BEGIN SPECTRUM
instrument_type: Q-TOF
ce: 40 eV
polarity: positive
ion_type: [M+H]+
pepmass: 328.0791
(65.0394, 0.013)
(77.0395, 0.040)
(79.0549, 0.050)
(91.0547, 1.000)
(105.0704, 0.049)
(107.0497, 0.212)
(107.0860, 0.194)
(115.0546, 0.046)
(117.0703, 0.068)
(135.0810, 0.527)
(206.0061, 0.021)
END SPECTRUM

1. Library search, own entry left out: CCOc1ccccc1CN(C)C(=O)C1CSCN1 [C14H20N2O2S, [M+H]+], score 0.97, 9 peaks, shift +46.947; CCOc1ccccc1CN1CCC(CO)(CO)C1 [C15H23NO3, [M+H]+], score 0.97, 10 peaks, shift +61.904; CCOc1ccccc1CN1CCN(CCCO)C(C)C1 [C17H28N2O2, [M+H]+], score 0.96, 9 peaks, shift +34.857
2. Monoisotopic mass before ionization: 327.0711
3. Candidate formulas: C13H17N3O3S2 (+2.1 ppm), C8H12F3N7O2S (-2.2 ppm), C12H19ClFNO4S (+3.3 ppm); 74 CHNOPSFCl formulas within 10 ppm
4. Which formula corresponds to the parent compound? C13H17N3O3S2
5. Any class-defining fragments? 91.0547 = benzyl/tropylium, 77.0395 = phenyl
6. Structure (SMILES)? CCOc1ccccc1CNc1nc(C)c(S(N)(=O)=O)s1
